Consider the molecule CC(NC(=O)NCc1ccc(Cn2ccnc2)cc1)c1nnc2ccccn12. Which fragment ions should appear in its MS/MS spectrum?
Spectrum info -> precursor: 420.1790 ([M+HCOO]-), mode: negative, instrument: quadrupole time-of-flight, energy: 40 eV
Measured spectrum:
91.0299:4 118.0412:100[C6H4N3-] 172.0395:6 187.0632:6[C9H7N4O-] 212.0822:26[C12H10N3O-] 255.1240:2[C14H15N4O-]
